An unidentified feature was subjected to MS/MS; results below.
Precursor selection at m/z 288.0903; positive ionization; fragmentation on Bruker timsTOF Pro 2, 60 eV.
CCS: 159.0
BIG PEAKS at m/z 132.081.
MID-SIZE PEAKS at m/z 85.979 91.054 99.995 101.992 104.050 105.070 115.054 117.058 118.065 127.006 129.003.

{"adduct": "[M+H]+", "formula": "C15H14ClN3O", "smiles": "Cc1ncc(Cl)c(C(=O)N2CCCc3ccccc32)n1"}
